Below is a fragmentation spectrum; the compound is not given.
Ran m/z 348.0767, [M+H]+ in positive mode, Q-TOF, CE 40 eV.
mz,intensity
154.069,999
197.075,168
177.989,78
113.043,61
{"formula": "C12H15F2N5OS2", "name": "3-[(4-tert-butyl-1,3-thiazol-2-yl)methyl]-1-[5-(difluoromethyl)-1,3,4-thiadiazol-2-yl]urea", "smiles": "CC(C)(C)c1csc(CNC(=O)Nc2nnc(C(F)F)s2)n1"}
